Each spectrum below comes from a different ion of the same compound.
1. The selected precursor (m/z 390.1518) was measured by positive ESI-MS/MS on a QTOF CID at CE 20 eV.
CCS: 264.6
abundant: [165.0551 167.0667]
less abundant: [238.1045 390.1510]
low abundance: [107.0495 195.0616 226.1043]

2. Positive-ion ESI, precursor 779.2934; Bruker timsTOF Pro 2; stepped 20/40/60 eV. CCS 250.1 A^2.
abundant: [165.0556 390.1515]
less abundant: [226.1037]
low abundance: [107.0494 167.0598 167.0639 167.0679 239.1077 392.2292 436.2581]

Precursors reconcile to 389.1445 from 390.1518 as [M+H]+; 389.1431 from 779.2934 as [2M+H]+.
Q: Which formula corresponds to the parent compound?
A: C21H21F2NO4
Q: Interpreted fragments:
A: from the [M+H]+ precursor, 238.1045 C13H14F2NO+; 226.1043 C12H14F2NO+; 167.0667 C10H9F2+; 165.0551 C9H9O3+; 107.0495 C7H7O+
Q: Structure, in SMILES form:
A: C1CCC1(C(=O)N(C)Cc1ccc(OCC(=O)O)cc1)c1c(F)cccc1F
